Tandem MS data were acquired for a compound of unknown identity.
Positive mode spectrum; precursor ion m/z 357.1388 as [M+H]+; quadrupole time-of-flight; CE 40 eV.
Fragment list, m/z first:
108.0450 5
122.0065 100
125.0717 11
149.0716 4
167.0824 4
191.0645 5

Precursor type [M+H]+; M(neutral) = 357.1388 - 1.0073 = 356.1315 Da.
Elemental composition C18H20N4O2S (+2.3 ppm, RDBE 11), picked from 85 formulas within 10 ppm.
Product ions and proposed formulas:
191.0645 C10H11N2S+, loss of C8H10N2O2
167.0824 C8H11N2O2+, loss of C10H10N2S
125.0717 C6H9N2O+, loss of C12H12N2OS
122.0065 C6H4NS+, loss of C12H17N3O2
108.0450 C6H6NO+, loss of C12H15N3OS
Parts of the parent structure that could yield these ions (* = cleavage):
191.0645 *C1CCN(Cc2cc(C#N)cs2)C1
167.0824 *Oc1ccnc(CNC(C)=O)c1
125.0717 *NCc1cc(O*)ccn1
122.0065 *Cc1cc(C#N)cs1
Confirmed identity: N-{[4-({1-[(4-cyanothiophen-2-yl)methyl]pyrrolidin-3-yl}oxy)pyridin-2-yl]methyl}acetamide, C18H20N4O2S, CC(=O)NCc1cc(OC2CCN(Cc3cc(C#N)cs3)C2)ccn1
